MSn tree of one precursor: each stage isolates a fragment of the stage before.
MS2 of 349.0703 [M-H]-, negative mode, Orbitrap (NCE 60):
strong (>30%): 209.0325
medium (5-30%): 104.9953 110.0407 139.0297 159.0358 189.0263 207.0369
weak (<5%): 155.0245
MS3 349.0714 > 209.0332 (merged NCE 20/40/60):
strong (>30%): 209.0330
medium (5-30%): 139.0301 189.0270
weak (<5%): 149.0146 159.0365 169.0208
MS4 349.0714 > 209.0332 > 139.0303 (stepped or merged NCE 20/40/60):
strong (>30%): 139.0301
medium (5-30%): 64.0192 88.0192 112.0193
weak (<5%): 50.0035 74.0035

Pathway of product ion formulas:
C16H9F4N4O- -(C6H5FN2O)-> C10H4F3N2- -(CHF3)-> C9H3N2-
{"formula": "C16H10F4N4O", "smiles": "O=C(Nc1ccncc1)c1cnn(-c2ccccc2F)c1C(F)(F)F", "name": "1-(2-fluorophenyl)-N-(pyridin-4-yl)-5-(trifluoromethyl)-1H-pyrazole-4-carboxamide"}
